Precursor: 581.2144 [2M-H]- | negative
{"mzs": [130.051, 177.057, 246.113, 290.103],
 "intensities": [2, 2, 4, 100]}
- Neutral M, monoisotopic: 291.1107
- Elemental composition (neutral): C15H17NO5
- Assign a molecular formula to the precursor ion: C30H33N2O10-
- Rings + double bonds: 8
- SMILES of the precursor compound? O=C(O)C1COCCN1C(=O)C1CCOc2ccccc21
- Instrument: Bruker timsTOF Pro 2
- Which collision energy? 20 eV
- Collision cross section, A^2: 232.8
